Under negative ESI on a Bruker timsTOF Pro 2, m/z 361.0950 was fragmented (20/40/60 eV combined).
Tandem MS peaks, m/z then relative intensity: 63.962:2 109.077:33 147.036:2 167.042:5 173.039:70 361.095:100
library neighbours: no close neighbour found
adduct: [M-H]-
neutral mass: 362.1024
formula: C14H17F3N4O2S
fragments: 173.039 C6H9N2O2S-, 167.042 C8H5F2N2-, 109.077 C6H9N2-
groups: aniline nitrogen, sulfonamide, benzene ring, imidazole, trifluoromethyl
smiles: c1ccc(NS(=O)(=O)c2cn(CC)c(C)n2)c(NCC(F)(F)F)c1
